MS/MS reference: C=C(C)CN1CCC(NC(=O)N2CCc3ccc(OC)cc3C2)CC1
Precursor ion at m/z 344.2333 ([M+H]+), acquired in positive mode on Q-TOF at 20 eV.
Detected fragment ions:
344.234 ... 89% | 190.087 ... 3% | 181.134 ... 100% | 164.107 ... 9% | 138.128 ... 6%
CCS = 189.2
